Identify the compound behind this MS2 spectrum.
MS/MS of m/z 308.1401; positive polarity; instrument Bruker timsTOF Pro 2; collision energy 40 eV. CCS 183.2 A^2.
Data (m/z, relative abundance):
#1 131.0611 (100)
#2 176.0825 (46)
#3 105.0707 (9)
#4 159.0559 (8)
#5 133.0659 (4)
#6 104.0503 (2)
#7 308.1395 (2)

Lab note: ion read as [M+H]+, so M = 308.1401 - 1.0073 = 307.1328 Da.
Accurate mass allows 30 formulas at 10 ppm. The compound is C18H17N3O2 (+2.4 ppm, 12 rings plus double bonds).
Subformula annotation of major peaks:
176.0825 C9H10N3O+, loss of C9H8O
159.0559 C9H7N2O+, loss of C9H11NO
133.0659 C9H9O+, loss of C9H9N3O
131.0611 C8H7N2+, loss of C10H11NO2
105.0707 C8H9+, loss of C10H9N3O2
Cleavage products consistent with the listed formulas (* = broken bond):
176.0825 *NC(=O)Cc1c[nH]c2ncccc12
159.0559 *C(=O)Cc1c[nH]c2ncccc12
133.0659 *C1c2ccccc2OC1C
131.0611 *Cc1c[nH]c2ncccc12
Structure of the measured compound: N-(2-methyl-2,3-dihydro-1-benzofuran-3-yl)-2-{1H-pyrrolo[2,3-b]pyridin-3-yl}acetamide, C18H17N3O2, CC1Oc2ccccc2C1NC(=O)Cc1c[nH]c2ncccc12.
